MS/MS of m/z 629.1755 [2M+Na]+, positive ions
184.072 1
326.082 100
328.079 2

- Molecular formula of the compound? C16H17NO3S
- Main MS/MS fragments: 326.082 C16H17NNaO3S+
- 2D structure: Cc1ccc(C(=O)NCC(Cc2ccccc2)C(=O)O)s1
- Instrument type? Bruker timsTOF Pro 2
- Collision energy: 40 eV
- CCS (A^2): 247.9
